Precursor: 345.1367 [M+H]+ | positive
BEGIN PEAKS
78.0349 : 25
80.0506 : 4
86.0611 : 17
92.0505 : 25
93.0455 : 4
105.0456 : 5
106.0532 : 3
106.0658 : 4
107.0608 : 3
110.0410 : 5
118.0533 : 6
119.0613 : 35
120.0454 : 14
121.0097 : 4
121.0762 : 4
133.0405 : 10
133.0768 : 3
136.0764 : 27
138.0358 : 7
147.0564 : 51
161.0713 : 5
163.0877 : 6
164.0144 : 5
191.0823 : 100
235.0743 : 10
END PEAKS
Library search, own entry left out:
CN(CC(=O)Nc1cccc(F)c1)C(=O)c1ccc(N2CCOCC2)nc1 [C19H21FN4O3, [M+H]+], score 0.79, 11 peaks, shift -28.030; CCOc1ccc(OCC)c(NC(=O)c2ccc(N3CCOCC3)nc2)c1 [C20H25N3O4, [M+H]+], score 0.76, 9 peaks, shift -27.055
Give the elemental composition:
C17H17FN4O3
Identify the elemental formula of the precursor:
C17H18FN4O3+
Putative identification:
N-(5-carbamoyl-2-fluorophenyl)-6-(morpholin-4-yl)pyridine-3-carboxamide
Proposed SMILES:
c1(C(N)=O)ccc(F)c(NC(=O)c2ccc(N3CCOCC3)nc2)c1
Instrument:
Bruker timsTOF Pro 2
Energy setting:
60 eV
